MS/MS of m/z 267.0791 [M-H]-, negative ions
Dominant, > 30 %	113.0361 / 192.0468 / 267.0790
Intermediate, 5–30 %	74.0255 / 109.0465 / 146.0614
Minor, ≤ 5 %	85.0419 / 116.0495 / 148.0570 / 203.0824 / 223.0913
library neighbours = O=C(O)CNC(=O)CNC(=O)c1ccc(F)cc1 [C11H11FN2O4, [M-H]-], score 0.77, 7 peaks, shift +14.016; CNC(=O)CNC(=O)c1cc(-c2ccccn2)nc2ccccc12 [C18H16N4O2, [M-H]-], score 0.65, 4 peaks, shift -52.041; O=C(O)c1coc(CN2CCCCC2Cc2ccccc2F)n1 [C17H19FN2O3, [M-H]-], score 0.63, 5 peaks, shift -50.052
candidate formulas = C12H19ClF2S (-0.1 ppm), C12H13FN2O4 (+1.6 ppm), C10H15F3N2OS (+2.5 ppm), C15H12F4 (-4.2 ppm), C7H16N4O5S (+8.3 ppm); 28 CHNOPSFCl formulas within 10 ppm
formula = C12H13FN2O4
precursor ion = C12H12FN2O4-
groups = carboxylic acid, amide, benzene ring, aryl fluoride
smiles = Cc1ccc(F)c(C(=O)NCC(=O)NCC(=O)O)c1
instrument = Bruker timsTOF Pro 2
collision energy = 20 eV
ccs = 162.2
